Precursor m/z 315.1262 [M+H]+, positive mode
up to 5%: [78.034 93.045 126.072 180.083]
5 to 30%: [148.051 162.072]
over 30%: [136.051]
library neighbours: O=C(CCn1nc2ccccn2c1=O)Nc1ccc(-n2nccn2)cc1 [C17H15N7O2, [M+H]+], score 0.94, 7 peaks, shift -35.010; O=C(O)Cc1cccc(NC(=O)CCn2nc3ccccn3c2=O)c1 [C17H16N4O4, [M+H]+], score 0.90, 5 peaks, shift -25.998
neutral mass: 314.1179
formula: C16H15FN4O2
groups: amide, benzene ring, pyridine, aryl fluoride
smiles: Cc1ccc(NC(=O)CCn2nc3ccccn3c2=O)cc1F
name: N-(3-fluoro-4-methylphenyl)-3-{3-oxo-2H,3H-[1,2,4]triazolo[4,3-a]pyridin-2-yl}propanamide
instrument: Bruker timsTOF Pro 2
collision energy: 40 eV
ccs: 175.2
